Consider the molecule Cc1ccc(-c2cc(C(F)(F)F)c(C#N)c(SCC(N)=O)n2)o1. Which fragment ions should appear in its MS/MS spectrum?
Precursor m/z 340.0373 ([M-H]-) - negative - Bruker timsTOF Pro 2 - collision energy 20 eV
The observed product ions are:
strong (>30%): 282.008 340.036
medium (5-30%): 266.054 323.011
weak (<5%): 202.991 262.001 283.003 297.030 313.027
Ion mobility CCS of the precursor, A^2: 185.2
